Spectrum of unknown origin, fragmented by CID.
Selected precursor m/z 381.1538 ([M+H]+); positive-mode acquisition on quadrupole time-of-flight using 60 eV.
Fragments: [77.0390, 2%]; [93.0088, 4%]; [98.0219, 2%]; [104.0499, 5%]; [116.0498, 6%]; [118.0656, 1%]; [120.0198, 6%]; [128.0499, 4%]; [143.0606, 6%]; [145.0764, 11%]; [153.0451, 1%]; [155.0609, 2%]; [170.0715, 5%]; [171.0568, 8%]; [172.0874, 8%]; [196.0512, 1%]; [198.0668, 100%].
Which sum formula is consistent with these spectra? C18H19F3N4O2
Which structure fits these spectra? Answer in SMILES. O=C(Nc1cnc(-c2ccccc2)nc1)NC(CC1CCCO1)C(F)(F)F
